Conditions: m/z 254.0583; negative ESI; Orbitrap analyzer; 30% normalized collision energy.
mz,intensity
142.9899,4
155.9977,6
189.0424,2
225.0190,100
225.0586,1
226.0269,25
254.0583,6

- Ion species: [M-H]-
- Annotated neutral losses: C2H4 (ethylene) to 226.0269
- Molecular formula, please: C12H14ClNO3
- Structure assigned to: 3-chloro-N-cyclopropyl-5-ethoxy-4-hydroxybenzamide
- Inferred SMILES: CCOc1cc(C(=O)NC2CC2)cc(Cl)c1O
